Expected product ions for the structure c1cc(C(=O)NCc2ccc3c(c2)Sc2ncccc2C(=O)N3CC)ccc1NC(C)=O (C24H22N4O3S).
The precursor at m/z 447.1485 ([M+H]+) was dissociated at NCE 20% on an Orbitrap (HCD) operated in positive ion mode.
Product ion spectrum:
idx,Product m/z,intensity [%],Ion
1,162.0545,17,C9H8NO2+
2,257.0743,54,C14H13N2OS+
3,269.0743,76,C15H13N2OS+
4,447.1484,100,C24H23N4O3S+
